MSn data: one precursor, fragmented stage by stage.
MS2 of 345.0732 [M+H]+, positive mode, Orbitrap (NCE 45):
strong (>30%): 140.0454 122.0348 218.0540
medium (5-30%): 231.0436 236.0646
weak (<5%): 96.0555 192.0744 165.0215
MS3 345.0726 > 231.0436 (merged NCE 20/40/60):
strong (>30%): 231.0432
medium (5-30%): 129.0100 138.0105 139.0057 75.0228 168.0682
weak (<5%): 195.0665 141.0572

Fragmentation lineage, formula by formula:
C14H13ClF3N4O+ -(C3H5F3O)-> C11H8ClN4+
Q: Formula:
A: C14H12ClF3N4O
Q: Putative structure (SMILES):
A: O=C(Nc1ccc(Cl)cc1)c1cnn2c1NCCC2C(F)(F)F
